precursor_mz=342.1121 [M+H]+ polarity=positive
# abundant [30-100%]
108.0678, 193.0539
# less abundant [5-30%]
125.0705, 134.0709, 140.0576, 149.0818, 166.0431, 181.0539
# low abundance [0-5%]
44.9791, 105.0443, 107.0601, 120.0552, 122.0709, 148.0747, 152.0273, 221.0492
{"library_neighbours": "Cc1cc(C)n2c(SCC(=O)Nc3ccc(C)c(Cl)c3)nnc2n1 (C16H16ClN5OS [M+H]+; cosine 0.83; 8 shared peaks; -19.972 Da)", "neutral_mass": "341.1059", "formula": "C15H15N7OS", "smiles": "Cc1cc(C)n2nc(SCC(=O)NN=Cc3cccnc3)nc2n1", "instrument": "Orbitrap ID-X", "collision_energy": "NCE 60"}
